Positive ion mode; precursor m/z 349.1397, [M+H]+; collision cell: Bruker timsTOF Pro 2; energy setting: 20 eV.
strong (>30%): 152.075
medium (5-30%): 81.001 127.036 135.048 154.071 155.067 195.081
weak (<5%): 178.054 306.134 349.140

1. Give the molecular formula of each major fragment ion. 155.067 C9H9F2+; 152.075 C5H14NO2S+; 135.048 C5H11O2S+
2. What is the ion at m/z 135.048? C5H11O2S+
3. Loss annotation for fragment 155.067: C6H14N2O3S
4. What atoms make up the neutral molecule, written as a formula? C15H22F2N2O3S
5. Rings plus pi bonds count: 5
6. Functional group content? urea; benzene ring; aryl fluoride
7. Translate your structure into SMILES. CCC(NC(=O)NC(C)CCS(C)(=O)=O)c1ccc(F)cc1F
